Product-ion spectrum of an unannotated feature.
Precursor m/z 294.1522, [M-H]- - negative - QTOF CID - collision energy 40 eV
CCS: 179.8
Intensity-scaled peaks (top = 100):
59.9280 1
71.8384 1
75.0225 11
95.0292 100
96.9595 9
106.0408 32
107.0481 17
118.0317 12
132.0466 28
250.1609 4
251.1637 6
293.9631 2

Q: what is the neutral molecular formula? C16H22FNO3
Structural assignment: C(C(=O)O)(c1ccccc1F)N1CCC(CO)(CCC)C1
